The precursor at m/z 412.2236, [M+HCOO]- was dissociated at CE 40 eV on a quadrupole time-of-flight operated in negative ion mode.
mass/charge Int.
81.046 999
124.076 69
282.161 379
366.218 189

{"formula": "C22H29N3O2", "fragments": "366.218 C22H28N3O2-, 282.161 C17H20N3O-, 124.076 C7H10NO-, 81.046 C4H5N2-", "neutral_losses": "CH2O2 (formic acid from the adduct) to 366.218", "smiles": "Cc1cc(C(=O)NCC2CCCC2c2ccccc2)n(C2CCOCC2)n1"}
